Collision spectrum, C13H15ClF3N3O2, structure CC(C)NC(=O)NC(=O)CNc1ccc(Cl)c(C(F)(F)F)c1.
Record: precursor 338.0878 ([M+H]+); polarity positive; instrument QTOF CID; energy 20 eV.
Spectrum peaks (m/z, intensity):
101.0349[5%] 143.0819[31%] 208.0141[100%] 253.0355[28%] 279.0155[5%]
